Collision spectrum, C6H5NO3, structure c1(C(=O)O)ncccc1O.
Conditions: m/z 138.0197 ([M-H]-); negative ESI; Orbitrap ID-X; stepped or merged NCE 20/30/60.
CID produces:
66.0345, 0.24; 94.0294, 1.00; 138.0193, 0.44
